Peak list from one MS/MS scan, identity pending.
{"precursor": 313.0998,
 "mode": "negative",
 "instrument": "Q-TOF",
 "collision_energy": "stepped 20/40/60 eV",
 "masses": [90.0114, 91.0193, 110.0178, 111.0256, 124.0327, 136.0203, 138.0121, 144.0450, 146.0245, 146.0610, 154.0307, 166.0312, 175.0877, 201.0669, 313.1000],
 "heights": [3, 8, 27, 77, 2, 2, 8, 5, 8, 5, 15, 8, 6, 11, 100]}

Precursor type [M-H]-; M(neutral) = 313.0998 + 1.0073 = 314.1071 Da.
Exam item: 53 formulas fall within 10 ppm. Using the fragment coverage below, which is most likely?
C17H15FN2O3 +1.3 ppm, 100%
C13H14N8S +2.7 ppm, 100%
C20H14N2O2 +4.9 ppm, 100%
Fragment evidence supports C17H15FN2O3 and C13H14N8S equally; accepted formula C17H15FN2O3 at +1.3 ppm with RDBE 11.
Breaking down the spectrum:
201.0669 C11H9N2O2-, loss of C6H5FO
166.0312 C8H5FNO2-, loss of C9H9NO
154.0307 C7H5FNO2-, loss of C10H9NO
138.0121 C7H3FO2-, loss of C10H11N2O
111.0256 C6H4FO-, loss of C11H10N2O2
110.0178 C6H3FO-, loss of C11H11N2O2
91.0193 C6H3O-, loss of C11H11FN2O2
Product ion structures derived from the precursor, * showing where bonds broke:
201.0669 *C(=O)NCC1CC(=O)Nc2ccccc21
166.0312 *CNC(=O)c1ccc(O)cc1F
154.0307 *NC(=O)c1ccc(O)cc1F
138.0121 *C(=O)c1ccc(O)cc1F
Everything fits O=C1CC(CNC(=O)c2ccc(O)cc2F)c2ccccc2N1, a C17H15FN2O3 molecule.
